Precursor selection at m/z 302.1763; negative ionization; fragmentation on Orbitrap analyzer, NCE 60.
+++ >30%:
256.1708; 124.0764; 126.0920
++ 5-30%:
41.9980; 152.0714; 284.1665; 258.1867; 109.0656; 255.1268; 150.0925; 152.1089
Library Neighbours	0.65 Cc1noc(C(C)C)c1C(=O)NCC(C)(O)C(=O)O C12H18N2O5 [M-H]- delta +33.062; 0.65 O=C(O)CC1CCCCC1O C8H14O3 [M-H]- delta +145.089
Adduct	[M-H]-
Formula	C18H25NO3
Neutral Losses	H2O (water) to 284.1665, CO2 (carbon dioxide) to 258.1867, CH2O2 (formic acid (or H2O + CO)) to 256.1708
Rdbe	7
Name	2-[(4-phenylbutan-2-yl)carbamoyl]cyclohexanecarboxylic acid
Smiles	C1CCCC(C(=O)NC(C)CCc2ccccc2)C1C(=O)O
